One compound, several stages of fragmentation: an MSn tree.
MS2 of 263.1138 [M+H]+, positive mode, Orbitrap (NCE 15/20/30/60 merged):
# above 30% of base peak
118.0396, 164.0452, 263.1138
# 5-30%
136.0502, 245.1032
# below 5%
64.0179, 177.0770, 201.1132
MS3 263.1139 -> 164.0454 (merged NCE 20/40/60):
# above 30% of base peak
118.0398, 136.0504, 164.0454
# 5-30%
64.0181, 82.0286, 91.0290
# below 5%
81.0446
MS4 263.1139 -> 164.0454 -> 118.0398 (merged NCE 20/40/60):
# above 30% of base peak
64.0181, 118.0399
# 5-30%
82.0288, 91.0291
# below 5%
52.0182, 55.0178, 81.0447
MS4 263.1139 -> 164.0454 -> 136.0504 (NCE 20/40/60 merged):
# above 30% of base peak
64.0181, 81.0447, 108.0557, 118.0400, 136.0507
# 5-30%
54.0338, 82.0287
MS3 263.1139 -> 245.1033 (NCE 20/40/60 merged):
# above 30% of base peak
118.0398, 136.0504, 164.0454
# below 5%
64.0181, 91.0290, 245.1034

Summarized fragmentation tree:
C12H15N4O3+ -(H2O)-> C12H13N4O2+
FORMULA	C12H14N4O3
SMILES	c12ncnc(C(=O)N(C)CCCC(=O)O)c1cc[nH]2
NAME	4-[methyl(7H-pyrrolo[2,3-d]pyrimidine-4-carbonyl)amino]butanoic acid
